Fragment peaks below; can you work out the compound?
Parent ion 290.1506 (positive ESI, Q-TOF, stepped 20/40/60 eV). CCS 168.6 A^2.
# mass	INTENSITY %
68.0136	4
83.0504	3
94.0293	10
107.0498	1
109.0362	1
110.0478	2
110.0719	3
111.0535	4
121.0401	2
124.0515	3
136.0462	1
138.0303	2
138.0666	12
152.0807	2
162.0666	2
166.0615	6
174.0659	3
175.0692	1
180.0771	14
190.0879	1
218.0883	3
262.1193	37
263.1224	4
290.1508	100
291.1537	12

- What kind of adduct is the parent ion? [M+H]+
- Elemental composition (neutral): C15H19N3O3
- What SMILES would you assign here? CCOc1cc(N2CCOC(c3ccc(C)o3)C2)ncn1
- Which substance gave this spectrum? 4-(6-ethoxypyrimidin-4-yl)-2-(5-methylfuran-2-yl)morpholine
